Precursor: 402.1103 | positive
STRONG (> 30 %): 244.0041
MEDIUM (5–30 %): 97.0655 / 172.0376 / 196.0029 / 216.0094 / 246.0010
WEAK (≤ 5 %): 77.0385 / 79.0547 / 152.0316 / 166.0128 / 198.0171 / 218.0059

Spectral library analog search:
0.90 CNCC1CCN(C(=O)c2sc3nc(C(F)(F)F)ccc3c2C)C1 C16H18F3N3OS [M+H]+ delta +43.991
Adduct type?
[M+H]+
What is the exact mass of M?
401.1021
Formulas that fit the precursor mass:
C17H18F3N3O3S (+2.3 ppm), C9H23ClF2N5O6P (-3.1 ppm), C14H22F3N3O3S2 (-6.1 ppm), C13H22Cl2F5N3O (-7.4 ppm), C21H21Cl2N3O (-7.8 ppm); 174 CHNOPSFCl formulas within 10 ppm
From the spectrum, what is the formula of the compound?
C17H18F3N3O3S
Major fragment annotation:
244.0041 C10H5F3NOS+, 97.0655 C6H9O+
What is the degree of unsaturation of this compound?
9
Compound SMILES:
Cc1c(C(=O)NCC2(C(N)=O)CCOCC2)sc2nc(C(F)(F)F)ccc12
MS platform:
Bruker timsTOF Pro 2
Which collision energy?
60 eV
CCS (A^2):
192.7
